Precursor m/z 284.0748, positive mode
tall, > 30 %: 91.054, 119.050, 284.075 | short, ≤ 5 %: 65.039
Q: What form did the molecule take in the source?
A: [M+H-NH3]+
Q: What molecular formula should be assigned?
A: C16H16N2O2S
Q: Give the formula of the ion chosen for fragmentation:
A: C16H14NO2S+
Q: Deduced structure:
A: Cc1ccccc1C(=O)Nc1sc2c(c1C(N)=O)CCC2
Q: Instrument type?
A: Bruker timsTOF Pro 2
Q: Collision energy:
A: stepped 20/40/60 eV
Q: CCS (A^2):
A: 163.6
